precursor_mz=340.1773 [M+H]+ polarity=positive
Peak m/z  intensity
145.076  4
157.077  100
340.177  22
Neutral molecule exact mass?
339.1695
What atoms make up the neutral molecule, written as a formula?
C18H21N5O2
Peak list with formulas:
157.077 C10H9N2+; 145.076 C9H9N2+
What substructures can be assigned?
secondary amine, benzene ring, imidazole, pyrazole
Which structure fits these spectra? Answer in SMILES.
Cn1cc(OC2COCC2NCc2nccn2-c2ccccc2)cn1
MS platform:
Bruker timsTOF Pro 2
Which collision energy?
20 eV
CCS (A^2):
183.1
